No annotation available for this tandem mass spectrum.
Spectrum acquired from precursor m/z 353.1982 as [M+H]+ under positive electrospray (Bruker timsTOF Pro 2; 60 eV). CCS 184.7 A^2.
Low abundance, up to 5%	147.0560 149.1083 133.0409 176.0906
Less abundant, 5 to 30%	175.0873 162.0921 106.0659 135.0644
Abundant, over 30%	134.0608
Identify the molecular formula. C20H24N4O2
Q: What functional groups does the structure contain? urea, pyridine
Report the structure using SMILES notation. O=C(Nc1cnc2c(c1)CCCC2)NC1CCCOC1c1ccncc1
